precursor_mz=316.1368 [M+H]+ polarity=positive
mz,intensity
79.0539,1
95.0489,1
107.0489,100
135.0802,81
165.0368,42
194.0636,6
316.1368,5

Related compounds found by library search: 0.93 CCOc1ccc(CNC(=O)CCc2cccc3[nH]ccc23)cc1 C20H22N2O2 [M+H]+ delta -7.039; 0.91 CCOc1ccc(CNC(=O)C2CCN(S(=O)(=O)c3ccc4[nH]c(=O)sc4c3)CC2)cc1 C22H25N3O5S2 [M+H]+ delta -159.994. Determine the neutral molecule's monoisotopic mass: 315.1293. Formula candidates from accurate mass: C9H23FN5O2PS (+0.4 ppm), C18H21NO2S (+0.7 ppm), C15H22FNO3S (-2.9 ppm), C13H21F4NOS (+4.8 ppm); 18 CHNOPSFCl formulas within 5 ppm. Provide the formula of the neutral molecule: C18H21NO2S. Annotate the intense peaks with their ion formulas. 194.0636 C10H12NOS+, 165.0368 C9H9OS+, 135.0802 C9H11O+, 107.0489 C7H7O+. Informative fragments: 107.0489 = hydroxybenzyl. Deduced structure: CCOc1ccc(CNC(=O)c2cc3c(s2)CCCC3)cc1. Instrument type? Orbitrap ID-X. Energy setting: merged NCE 15/20/60.
